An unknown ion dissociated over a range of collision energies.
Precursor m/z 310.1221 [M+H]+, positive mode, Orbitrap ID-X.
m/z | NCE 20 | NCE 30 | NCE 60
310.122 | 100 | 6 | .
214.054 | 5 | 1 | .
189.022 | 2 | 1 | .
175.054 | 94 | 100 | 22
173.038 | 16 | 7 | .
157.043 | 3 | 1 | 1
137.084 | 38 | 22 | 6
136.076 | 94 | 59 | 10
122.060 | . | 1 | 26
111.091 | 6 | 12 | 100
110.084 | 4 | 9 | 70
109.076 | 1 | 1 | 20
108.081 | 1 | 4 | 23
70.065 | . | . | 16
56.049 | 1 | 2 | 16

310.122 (C14H20N3O3S+) is most intense at low collision energy but is overtaken by 111.091 (C6H11N2+) at high collision energy.
Q: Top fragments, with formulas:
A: 175.054 C6H11N2O2S+, 173.038 C6H9N2O2S+, 137.084 C8H11NO+, 136.076 C8H10NO+, 122.060 C7H8NO+, 111.091 C6H11N2+, 110.084 C6H10N2+, 109.076 C6H9N2+
Q: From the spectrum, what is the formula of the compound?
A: C14H19N3O3S
Q: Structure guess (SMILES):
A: c1c(CC)ccc(O)c1NS(=O)(=O)c1c(C)nn(C)c1C
